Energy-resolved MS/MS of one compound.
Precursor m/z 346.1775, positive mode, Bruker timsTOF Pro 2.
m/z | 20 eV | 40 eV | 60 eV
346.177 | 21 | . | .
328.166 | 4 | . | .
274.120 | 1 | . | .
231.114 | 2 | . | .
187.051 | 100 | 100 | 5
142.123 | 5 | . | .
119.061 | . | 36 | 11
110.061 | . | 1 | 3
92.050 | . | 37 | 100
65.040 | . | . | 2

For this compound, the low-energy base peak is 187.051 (C10H7N2O2+) and the high-energy base peak is 92.050 (C6H6N+).
Q: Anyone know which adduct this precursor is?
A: [M+H]+
Q: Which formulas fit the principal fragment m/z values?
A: 187.051 C10H7N2O2+, 119.061 C7H7N2+, 92.050 C6H6N+
Q: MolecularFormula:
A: C18H23N3O4
Q: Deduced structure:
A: COCC1CN(C(=O)c2cnc3cc(C)ccn3c2=O)CC(C)(C)O1
Q: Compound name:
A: 3-[6-(methoxymethyl)-2,2-dimethylmorpholine-4-carbonyl]-8-methyl-4H-pyrido[1,2-a]pyrimidin-4-one
